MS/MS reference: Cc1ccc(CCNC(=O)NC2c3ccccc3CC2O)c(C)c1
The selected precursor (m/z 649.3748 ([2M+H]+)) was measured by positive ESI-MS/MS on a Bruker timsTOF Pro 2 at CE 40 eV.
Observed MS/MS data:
Masse 253.076 Int. 4; Masse 194.142 Int. 8 <C11H18N2O+>; Masse 193.134 Int. 100 <C11H17N2O+>; Masse 150.092 Int. 13 <C9H12NO+>; Masse 133.102 Int. 16 <C10H13+>; Masse 133.065 Int. 30 <C9H9O+>; Masse 103.124 Int. 5
CCS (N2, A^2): 243.8
